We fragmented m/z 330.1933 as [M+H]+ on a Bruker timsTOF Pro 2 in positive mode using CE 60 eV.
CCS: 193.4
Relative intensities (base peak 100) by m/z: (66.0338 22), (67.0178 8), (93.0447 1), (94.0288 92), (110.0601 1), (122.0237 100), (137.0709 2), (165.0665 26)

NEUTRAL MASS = 329.1852
PRECURSOR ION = C17H24N5O2+
FRAGMENTS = 165.0665 C8H9N2O2+, 122.0237 C6H4NO2+, 94.0288 C5H4NO+, 66.0338 C4H4N+
FORMULA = C17H23N5O2
RDBE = 9
GROUPS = amide, pyridine
SMILES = Cc1nncn1CCNC(=O)c1ccnc(OC2CCCCC2)c1
